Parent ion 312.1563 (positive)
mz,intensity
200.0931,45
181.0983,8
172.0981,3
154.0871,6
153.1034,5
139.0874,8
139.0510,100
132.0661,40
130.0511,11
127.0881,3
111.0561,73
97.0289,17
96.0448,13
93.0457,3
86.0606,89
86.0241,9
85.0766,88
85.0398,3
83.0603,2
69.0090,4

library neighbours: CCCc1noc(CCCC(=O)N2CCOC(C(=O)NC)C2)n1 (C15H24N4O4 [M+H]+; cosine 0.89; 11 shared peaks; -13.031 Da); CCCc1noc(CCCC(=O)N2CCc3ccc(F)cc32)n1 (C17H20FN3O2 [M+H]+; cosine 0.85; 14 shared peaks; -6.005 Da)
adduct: [M+H]+
formula: C14H21N3O5
fragments: 139.0510 C6H7N2O2+, 86.0606 C4H8NO+, 85.0766 C4H9N2+
smiles: CCCc1noc(CCCC(=O)N2CCOC(C(=O)O)C2)n1
instrument: Bruker timsTOF Pro 2
collision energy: 40 eV
